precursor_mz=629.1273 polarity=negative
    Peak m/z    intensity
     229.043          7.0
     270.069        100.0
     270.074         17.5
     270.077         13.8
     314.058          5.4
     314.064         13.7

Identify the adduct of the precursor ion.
[2M-H]-
Give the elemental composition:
C15H13N3O3S
Instrument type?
Bruker timsTOF Pro 2
Energy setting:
40 eV
CCS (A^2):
232.0
